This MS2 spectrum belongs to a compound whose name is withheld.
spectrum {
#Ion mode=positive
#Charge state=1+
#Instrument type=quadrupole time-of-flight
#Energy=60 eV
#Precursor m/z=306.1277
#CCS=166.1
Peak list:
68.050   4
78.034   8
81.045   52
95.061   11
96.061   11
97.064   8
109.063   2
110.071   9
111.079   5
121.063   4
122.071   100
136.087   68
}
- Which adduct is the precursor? [M+H]+
- Formula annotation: C15H19N3O2S
- Enter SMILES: COCc1ccc(S(=O)Cc2nnc(C3CC3)n2C)cc1
